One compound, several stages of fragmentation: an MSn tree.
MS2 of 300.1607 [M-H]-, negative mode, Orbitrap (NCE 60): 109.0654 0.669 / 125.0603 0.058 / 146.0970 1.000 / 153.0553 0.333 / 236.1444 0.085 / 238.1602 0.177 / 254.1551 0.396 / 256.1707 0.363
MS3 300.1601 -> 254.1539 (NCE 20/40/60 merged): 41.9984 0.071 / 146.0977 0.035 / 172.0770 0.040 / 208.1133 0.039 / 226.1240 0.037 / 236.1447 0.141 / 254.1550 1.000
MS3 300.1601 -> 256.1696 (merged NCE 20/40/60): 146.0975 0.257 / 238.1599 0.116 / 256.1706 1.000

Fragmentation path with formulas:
C18H22NO3- -(CH2O2)-> C17H20NO-
C18H22NO3- -(CO2)-> C17H22NO-
1. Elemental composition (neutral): C18H23NO3
2. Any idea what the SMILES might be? O=C(O)C1CCCCC1C(=O)Nc1cccc2c1CCCC2
3. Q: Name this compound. 2-(5,6,7,8-tetrahydronaphthalen-1-ylcarbamoyl)cyclohexanecarboxylic acid
